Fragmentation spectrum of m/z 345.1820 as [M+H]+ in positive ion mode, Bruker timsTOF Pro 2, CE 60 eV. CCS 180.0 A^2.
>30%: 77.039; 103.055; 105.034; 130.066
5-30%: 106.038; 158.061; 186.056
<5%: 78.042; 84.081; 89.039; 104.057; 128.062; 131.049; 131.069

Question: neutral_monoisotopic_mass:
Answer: 344.1736
Question: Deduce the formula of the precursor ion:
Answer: C19H25N2O4+
Question: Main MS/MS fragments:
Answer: 186.056 C11H8NO2+; 158.061 C10H8NO+; 130.066 C9H8N+; 77.039 C6H5+
Question: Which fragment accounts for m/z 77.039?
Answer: C6H5+
Question: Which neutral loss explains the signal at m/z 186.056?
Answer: C8H17NO2
Question: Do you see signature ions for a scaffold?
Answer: 77.039 = phenyl
Question: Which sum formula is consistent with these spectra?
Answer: C19H24N2O4
Question: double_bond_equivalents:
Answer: 9
Question: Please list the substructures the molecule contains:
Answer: amide, methoxy, benzene ring, morpholine
Question: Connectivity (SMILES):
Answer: COCC1CN(C(=O)c2nc(C)oc2-c2ccccc2)CC(C)(C)O1
